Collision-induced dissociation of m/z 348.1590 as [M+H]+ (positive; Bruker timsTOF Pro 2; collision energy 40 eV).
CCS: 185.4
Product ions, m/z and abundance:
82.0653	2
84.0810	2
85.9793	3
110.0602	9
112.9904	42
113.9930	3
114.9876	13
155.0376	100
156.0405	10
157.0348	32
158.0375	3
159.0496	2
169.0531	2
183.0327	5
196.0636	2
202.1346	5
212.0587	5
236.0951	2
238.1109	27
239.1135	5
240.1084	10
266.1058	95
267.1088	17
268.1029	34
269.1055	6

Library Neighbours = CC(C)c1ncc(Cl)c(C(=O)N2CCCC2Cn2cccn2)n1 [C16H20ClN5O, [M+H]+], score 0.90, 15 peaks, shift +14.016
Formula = C17H22ClN5O
Fragments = 266.1058 C13H17ClN3O+, 155.0376 C7H8ClN2+, 112.9904 C4H2ClN2+
Smiles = Cc1cnn(CC2CCCN2C(=O)c2nc(C(C)C)ncc2Cl)c1
